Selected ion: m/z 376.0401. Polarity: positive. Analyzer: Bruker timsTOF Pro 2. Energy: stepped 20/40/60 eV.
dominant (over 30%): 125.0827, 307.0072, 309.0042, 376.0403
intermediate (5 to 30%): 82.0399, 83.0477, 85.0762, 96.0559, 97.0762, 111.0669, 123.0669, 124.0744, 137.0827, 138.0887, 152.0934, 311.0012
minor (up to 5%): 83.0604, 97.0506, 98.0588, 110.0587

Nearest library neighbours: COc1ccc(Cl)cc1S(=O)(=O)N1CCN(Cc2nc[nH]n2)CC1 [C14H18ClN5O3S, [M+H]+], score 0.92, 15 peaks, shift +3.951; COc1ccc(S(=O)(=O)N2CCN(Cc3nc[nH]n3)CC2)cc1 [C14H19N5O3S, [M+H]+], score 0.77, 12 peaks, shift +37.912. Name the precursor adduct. [M+H]+. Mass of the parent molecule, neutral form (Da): 375.0324. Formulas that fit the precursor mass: C18H14ClNO4S (-1.0 ppm), C13H15Cl2N5O2S (+1.3 ppm), C9H12F6NO6P (+5.8 ppm), C15H13F3NO3PS (+6.0 ppm), C18H12F2NO2PS (+9.0 ppm); 163 CHNOPSFCl formulas within 10 ppm. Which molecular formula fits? C13H15Cl2N5O2S. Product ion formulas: 307.0072 C11H13Cl2N2O2S+; 125.0827 C5H9N4+; 111.0669 C4H7N4+. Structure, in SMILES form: O=S(=O)(c1cc(Cl)ccc1Cl)N1CCN(Cc2nc[nH]n2)CC1.
